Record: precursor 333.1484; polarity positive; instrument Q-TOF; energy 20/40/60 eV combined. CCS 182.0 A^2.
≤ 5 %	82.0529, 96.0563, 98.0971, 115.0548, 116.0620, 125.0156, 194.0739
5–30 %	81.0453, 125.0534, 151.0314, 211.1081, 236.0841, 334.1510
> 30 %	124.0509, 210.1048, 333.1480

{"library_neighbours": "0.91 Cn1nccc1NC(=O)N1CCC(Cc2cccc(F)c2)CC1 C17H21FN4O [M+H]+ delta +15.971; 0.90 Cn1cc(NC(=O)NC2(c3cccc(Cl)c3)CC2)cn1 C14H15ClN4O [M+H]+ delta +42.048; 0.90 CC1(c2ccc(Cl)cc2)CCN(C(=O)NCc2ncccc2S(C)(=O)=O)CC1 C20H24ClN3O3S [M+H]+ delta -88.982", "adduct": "[M+H]+", "formula": "C17H21ClN4O", "precursor_ion": "C17H22ClN4O+", "fragments": "236.0841 C13H15ClNO+, 210.1048 C12H17ClN+, 151.0314 C9H8Cl+, 124.0509 C5H6N3O+, 81.0453 C4H5N2+", "smiles": "Cn1cc(NC(=O)N2CCC(C)(c3ccc(Cl)cc3)CC2)cn1"}
